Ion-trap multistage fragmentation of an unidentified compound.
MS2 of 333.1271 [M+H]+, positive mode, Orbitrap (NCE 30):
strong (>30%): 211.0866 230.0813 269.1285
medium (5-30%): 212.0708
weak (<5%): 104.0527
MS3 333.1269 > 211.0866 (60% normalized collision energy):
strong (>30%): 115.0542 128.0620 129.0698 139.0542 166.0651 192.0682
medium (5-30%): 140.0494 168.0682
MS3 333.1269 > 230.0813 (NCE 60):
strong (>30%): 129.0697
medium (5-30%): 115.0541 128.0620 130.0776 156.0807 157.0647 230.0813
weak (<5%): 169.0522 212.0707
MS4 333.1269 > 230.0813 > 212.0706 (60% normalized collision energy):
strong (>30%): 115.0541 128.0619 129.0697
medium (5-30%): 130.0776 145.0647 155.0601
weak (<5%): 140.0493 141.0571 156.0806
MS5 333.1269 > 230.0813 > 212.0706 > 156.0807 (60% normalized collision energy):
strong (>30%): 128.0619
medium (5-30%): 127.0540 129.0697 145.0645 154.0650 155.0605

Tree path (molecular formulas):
C17H21N2O3S+ -(C4H10O2S)-> C13H11N2O+
{"formula": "C17H20N2O3S", "smiles": "Cc1[nH]c(=O)c(C(=O)NC(C)C[S+](C)[O-])cc1-c1ccccc1"}
